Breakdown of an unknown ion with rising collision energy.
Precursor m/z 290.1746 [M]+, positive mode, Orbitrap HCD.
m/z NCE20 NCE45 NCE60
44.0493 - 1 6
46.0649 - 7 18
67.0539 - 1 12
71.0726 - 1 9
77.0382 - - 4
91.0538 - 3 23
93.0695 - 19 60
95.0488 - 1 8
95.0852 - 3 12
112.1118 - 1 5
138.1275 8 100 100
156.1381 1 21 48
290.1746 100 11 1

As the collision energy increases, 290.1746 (C17H24NO3+) gives way to 138.1275 (C9H16N+) as the dominant ion.
What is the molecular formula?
C17H24NO3+
Compound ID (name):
Methylhomatropine
Deduced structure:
c1(C(O)C(=O)OC2CC3CCC(C2)[N+]3(C)C)ccccc1
